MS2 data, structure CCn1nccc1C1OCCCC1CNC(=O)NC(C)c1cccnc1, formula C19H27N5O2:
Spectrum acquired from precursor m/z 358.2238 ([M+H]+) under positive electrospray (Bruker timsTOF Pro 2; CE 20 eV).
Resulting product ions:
106.065 23
123.093 22
149.072 92
166.098 61
178.098 333
181.134 953
193.134 333
210.162 29
236.140 31
253.167 61
262.157 21
358.224 999
